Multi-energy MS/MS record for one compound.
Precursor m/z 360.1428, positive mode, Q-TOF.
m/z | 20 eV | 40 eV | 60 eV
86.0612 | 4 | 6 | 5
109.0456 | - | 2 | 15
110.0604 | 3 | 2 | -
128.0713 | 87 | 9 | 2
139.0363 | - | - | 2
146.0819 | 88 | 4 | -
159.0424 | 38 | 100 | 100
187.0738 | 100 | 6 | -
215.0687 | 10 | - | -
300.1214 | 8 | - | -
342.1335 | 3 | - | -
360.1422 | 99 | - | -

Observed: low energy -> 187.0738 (C10H10F3+) base peak; high energy -> 159.0424 (C8H6F3+) base peak.
{"adduct": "[M+H]+", "formula": "C17H20F3NO4", "smiles": "CC(Cc1cccc(C(F)(F)F)c1)C(=O)N1CCOC(CC(=O)O)C1"}
